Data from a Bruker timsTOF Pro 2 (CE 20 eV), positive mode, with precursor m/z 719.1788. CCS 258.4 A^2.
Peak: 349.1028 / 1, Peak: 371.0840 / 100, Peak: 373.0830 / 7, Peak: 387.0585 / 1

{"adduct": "[2M+Na]+", "formula": "C17H17FN2O3S"}
